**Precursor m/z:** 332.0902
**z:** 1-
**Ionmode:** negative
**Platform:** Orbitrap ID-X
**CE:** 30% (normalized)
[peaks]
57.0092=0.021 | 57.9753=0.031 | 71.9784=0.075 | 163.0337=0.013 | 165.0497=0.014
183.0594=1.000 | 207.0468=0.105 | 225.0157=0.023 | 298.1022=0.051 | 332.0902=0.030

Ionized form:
[M-H]-
What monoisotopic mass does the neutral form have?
333.0970
Which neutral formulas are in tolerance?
C16H19N3OS2 (+1.6 ppm), C12H20Cl2F3N3 (-3.5 ppm), C10H21FNO8P (-4.2 ppm); 36 CHNOPSFCl formulas within 5 ppm
Which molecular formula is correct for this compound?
C16H19N3OS2
The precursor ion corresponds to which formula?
C16H18N3OS2-
Fragment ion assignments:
207.0468 C9H9N3OS-; 183.0594 C8H11N2OS-; 71.9784 CN2S-; 57.9753 CNS-
Substructure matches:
amide, benzene ring, thiophene
2D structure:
CCc1c(C(=O)NNC(=S)NCc2ccccc2)csc1C
